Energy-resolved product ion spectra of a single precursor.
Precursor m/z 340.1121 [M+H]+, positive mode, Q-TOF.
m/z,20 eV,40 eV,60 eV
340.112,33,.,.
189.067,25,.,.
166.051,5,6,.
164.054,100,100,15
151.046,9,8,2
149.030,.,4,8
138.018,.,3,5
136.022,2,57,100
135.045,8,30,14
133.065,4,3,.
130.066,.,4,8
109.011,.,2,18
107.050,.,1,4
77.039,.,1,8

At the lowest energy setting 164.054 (C9H10NS+) is the base peak; at the highest, 136.022 (C7H6NS+) is.
{"formula": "C18H17N3O2S", "smiles": "COc1ccc(-c2nnc(CN3CCSc4ccccc43)o2)cc1", "name": "4-{[5-(4-methoxyphenyl)-1,3,4-oxadiazol-2-yl]methyl}-3,4-dihydro-2H-1,4-benzothiazine"}
